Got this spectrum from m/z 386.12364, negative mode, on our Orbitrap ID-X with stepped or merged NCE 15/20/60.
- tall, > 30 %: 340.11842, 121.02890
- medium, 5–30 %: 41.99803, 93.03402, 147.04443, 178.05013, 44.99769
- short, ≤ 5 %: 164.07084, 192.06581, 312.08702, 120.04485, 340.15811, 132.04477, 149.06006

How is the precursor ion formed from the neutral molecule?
[M+HCOO]-
So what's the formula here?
C19H19NO5
Predicted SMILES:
c1(C(=O)NCC2(O)CCOc3ccccc32)ccc(C(=O)OC)cc1
